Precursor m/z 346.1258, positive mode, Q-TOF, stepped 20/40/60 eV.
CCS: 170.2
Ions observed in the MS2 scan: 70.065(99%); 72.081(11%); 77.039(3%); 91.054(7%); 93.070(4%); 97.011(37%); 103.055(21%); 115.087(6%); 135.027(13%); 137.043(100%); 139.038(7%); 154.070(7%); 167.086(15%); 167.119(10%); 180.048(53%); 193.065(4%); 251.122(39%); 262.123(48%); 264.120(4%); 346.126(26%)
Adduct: [M+H]+
Formula: C14H23N3O3S2
Groups: sulfonamide, urea, pyrrolidine, thiophene
Smiles: CC(C)(CNC(=O)N1CCCC1c1cccs1)NS(C)(=O)=O
Name: N-(2-methanesulfonamido-2-methylpropyl)-2-(thiophen-2-yl)pyrrolidine-1-carboxamide
